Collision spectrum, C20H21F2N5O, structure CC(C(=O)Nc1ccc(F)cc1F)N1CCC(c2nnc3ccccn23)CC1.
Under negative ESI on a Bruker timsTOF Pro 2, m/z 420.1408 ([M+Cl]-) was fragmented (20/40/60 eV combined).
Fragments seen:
384.1633 100 C20H20F2N5O-
364.1575 45 C20H19FN5O-
239.1304 4 C14H15N4-
191.0627 5 C10H8FN2O-
166.0676 3 C9H9FNO-
160.0888 3
136.0203 24 C7H3FNO-
126.0364 4
125.0286 6
